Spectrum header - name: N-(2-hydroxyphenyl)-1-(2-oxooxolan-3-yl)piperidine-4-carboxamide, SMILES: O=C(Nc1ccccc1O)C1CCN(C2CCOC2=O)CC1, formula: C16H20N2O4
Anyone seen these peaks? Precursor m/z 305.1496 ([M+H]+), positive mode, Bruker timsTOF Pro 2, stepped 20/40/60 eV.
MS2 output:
196.098 100
305.150 18
114.055 13
168.103 10
93.058 8
140.071 7
178.087 5
94.065 4
